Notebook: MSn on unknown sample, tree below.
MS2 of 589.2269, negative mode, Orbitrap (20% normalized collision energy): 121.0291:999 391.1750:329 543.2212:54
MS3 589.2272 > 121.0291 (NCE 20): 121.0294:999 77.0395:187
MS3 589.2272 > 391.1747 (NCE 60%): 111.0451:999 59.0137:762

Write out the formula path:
C30H37O12- -(C23H32O10)-> C7H5O2-
C30H37O12- -(C9H10O5)-> C21H27O7-
Give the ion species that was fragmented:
[M+HCOO]-
State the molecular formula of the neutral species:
C29H36O10
Chemical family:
Prenol lipids / Diterpenoids
Propose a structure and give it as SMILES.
CC(=O)OC12COC1CC(O)C1(C)C(=O)C(O)C3=C(C)C(O)CC(O)(C(OC(=O)c4ccccc4)C21)C3(C)C
Q: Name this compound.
10-Deacetylbaccatin III
